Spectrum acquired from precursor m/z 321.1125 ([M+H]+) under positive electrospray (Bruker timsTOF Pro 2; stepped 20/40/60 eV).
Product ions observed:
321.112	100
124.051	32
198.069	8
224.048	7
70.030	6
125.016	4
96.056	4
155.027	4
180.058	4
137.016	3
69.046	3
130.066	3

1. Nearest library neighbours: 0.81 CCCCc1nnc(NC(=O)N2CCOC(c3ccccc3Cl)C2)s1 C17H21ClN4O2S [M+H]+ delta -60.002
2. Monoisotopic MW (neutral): 320.1040
3. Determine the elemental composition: C15H17ClN4O2
4. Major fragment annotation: 224.048 C11H11ClNO2+; 198.069 C10H13ClNO+; 124.051 C5H6N3O+
5. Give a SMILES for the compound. Cn1ncc(N)c1C(=O)N1CCOC(c2ccccc2Cl)C1
